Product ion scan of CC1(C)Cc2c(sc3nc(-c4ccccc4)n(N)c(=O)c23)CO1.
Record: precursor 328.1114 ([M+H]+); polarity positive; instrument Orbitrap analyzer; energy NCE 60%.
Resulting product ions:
[
• (95.049,7)
• (104.049,6)
• (105.044,2)
• (110.018,4)
• (119.060,28)
• (122.006,2)
• (152.016,5)
• (167.027,3)
• (210.058,2)
• (212.053,6)
• (240.084,2)
• (241.056,100)
• (253.043,3) C14H9N2OS+
• (254.051,2) C14H10N2OS+
• (270.070,17) C14H12N3OS+
]
